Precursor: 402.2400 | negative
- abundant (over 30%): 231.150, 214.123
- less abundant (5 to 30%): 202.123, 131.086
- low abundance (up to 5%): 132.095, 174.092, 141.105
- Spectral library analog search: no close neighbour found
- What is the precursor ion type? [M+HCOO]-
- Which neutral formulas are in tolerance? C12H33FN7O2P (+0.2 ppm), C13H33ClFN7O (-0.3 ppm), C21H31N3O2 (+0.5 ppm), C15H33F2N3O4 (-5.9 ppm); 21 CHNOPSFCl formulas within 10 ppm
- Predicted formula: C21H31N3O2
- Fragment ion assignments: 231.150 C14H19N2O-, 214.123 C14H16NO-, 202.123 C13H16NO-, 131.086 C10H11-
- Which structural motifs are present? amide, urea, benzene ring
- Structural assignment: O=C(CCNC(=O)NC1CCCCC1)NCC1(c2ccccc2)CCC1
- Which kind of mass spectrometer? Bruker timsTOF Pro 2
- Energy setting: 40 eV
- Collision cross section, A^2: 200.9
